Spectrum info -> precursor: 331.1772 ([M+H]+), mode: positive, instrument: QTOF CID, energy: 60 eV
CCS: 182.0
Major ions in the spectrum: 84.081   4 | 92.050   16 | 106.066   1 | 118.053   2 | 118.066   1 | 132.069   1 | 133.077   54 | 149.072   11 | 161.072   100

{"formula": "C17H22N4O3", "name": "3-(3-methyl-2-oxo-2,3-dihydro-1H-1,3-benzodiazol-1-yl)-N-(2-oxoazepan-3-yl)propanamide", "smiles": "Cn1c(=O)n(CCC(=O)NC2CCCCNC2=O)c2ccccc21"}
